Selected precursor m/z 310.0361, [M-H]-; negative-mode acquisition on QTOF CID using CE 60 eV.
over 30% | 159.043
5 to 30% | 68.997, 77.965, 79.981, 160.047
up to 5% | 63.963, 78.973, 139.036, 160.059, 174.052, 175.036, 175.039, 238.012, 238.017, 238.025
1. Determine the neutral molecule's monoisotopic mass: 311.0439
2. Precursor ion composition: C11H11F3NO4S-
3. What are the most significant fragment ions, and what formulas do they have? 159.043 C8H6F3-, 79.981 H2NO2S-, 68.997 CF3-
4. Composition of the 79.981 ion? H2NO2S-
5. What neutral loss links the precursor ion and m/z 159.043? C3H5NO4S
6. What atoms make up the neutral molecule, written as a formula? C11H12F3NO4S
7. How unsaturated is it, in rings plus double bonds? 5
8. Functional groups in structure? carboxylic acid; sulfonamide; benzene ring; trifluoromethyl
9. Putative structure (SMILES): c1cc(S(=O)(=O)NC(C)C(=O)O)ccc1CC(F)(F)F
